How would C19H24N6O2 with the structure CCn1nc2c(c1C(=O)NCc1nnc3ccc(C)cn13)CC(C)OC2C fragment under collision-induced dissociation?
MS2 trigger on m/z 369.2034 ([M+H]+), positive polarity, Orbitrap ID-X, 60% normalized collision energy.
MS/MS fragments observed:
163.0862 550 C9H11N2O+
146.0709 999 C8H8N3+
134.0710 177 C7H8N3+
110.0597 197
